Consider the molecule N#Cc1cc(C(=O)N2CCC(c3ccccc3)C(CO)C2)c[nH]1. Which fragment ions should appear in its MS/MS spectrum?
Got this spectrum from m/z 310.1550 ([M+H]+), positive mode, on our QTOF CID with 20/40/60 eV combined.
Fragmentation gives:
strong (>30%): 119.024 [C6H3N2O+] 192.139 [C12H18NO+] 310.156 [C18H20N3O2+]
medium (5-30%): 70.065 [C4H8N+] 91.029 [C5H3N2+] 174.128 [C12H16N+] 292.145 [C18H18N3O+]
weak (<5%): 64.018 [C4H2N+] 91.054 [C7H7+] 105.070 [C8H9+] 117.070 [C9H9+] 129.070 [C10H9+] 145.101 [C11H13+] 162.066 [C8H8N3O+]
CCS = 178.0
